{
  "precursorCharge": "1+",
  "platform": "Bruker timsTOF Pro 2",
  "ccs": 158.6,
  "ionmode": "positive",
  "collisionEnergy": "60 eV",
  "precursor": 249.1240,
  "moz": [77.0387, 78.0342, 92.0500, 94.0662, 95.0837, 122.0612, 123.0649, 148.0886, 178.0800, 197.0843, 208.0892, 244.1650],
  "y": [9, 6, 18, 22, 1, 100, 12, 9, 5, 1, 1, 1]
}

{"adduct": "[M+H-NH3]+", "fragments": "122.0612 C7H8NO+; 94.0662 C6H8N+; 92.0500 C6H6N+; 78.0342 C5H4N+; 77.0387 C6H5+", "formula": "C13H19N3O3", "smiles": "COC1CC(C(N)=O)N(C(=O)c2ccc(C)n2C)C1", "name": "(2S,4S)-1-(1,5-dimethyl-1H-pyrrole-2-carbonyl)-4-methoxypyrrolidine-2-carboxamide"}
